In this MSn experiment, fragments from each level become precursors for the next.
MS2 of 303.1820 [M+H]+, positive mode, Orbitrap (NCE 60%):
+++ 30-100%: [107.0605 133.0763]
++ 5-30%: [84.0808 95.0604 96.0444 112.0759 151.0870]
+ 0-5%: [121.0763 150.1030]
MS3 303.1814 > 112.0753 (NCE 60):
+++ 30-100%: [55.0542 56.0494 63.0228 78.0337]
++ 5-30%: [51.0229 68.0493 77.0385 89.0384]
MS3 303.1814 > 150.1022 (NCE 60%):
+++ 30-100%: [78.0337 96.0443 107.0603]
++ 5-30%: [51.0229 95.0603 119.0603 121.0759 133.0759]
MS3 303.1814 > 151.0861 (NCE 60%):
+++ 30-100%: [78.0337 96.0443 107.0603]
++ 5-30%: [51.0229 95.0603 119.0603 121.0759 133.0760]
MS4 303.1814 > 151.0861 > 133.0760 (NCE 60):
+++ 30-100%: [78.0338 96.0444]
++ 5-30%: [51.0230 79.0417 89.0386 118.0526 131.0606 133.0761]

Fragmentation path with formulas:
C16H23N4O2+ -(C10H13N3O)-> C6H10NO+
C16H23N4O2+ -(C8H11NO2)-> C8H12N3+
C16H23N4O2+ -(C8H12N2O)-> C8H11N2O+ -(H2O)-> C8H9N2+
Top-ranked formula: C16H22N4O2
Structure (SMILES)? CC(=O)N1CCC(C(=O)NC2CN(c3ccccn3)C2)CC1
